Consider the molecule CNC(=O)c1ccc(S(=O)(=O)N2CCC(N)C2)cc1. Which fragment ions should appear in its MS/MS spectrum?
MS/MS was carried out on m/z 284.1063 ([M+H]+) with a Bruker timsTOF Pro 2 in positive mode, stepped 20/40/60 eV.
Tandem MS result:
strong (>30%): 103.0189 [C7H3O+] 134.0612 [C8H8NO+] 198.0231 [C8H8NO3S+] 267.0804 [C12H15N2O3S+] 284.1073 [C12H18N3O3S+]
medium (5-30%): 74.0164 [C6H2+] 75.0242 [C6H3+] 106.0661 [C7H8N+] 253.0652 [C11H13N2O3S+]
weak (<5%): 77.0398 [C6H5+] 79.0552 [C6H7+] 105.0343 [C7H5O+] 200.0390 [C8H10NO3S+]
Collision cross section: 173.1
